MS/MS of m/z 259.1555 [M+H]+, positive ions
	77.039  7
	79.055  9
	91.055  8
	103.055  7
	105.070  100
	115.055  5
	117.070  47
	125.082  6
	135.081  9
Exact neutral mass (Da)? 258.1481. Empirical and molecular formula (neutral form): C14H18N4O. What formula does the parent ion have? C14H19N4O+. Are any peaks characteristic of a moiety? 91.055 = benzyl/tropylium; 77.039 = phenyl. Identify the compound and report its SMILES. Cc1nnc(NCc2ccc(CCO)cc2)nc1C. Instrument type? Bruker timsTOF Pro 2. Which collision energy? 40 eV. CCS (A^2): 162.9.
